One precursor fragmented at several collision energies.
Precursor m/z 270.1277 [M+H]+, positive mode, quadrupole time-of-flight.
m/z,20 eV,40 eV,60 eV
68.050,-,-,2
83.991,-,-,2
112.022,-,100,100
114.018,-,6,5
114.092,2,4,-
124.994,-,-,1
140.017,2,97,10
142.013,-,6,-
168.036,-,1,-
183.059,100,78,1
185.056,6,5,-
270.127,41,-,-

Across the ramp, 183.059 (C8H11N2OS+) is the base peak at the low end and 112.022 (C5H6NS+) at the high end.
Exercise: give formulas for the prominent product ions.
183.059 C8H11N2OS+; 140.017 C6H6NOS+; 112.022 C5H6NS+
State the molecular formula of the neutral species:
C12H19N3O2S
Which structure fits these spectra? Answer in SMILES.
CCc1ncc(C(=O)NCCN2CCOCC2)s1
